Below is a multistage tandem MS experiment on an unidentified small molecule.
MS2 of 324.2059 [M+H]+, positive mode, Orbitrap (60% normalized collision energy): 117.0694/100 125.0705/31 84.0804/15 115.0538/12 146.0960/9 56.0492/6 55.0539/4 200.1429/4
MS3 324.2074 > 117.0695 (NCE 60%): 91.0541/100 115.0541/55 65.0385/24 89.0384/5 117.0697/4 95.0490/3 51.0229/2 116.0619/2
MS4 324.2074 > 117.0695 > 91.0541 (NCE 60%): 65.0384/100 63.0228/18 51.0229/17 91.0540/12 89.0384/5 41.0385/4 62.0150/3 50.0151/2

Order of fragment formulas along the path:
C20H26N3O+ -(C11H17N3O)-> C9H9+ -(C2H2)-> C7H7+
Formula: C20H25N3O
Smiles: CCc1cnc(OC2CCN(C3Cc4ccccc4C3)CC2)nc1
